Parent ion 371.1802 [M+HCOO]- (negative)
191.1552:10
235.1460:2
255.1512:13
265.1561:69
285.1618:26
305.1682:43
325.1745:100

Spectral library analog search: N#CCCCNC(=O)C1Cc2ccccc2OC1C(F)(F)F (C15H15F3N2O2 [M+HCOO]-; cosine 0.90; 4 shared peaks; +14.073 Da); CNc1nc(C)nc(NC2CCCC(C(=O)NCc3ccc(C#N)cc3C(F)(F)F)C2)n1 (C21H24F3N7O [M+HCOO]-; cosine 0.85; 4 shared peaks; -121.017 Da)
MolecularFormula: C14H25F3N2O3
Major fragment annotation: 325.1745 C14H24F3N2O3-; 305.1682 C14H23F2N2O3-; 265.1561 C14H21N2O3-
Give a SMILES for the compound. C(=O)(NC(CO)CC(C)(C)C)C1COCCN1CC(F)(F)F
Molecule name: N-(1-hydroxy-4,4-dimethylpentan-2-yl)-4-(2,2,2-trifluoroethyl)morpholine-3-carboxamide
MS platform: Bruker timsTOF Pro 2
Energy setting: 20 eV
CCS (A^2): 182.1
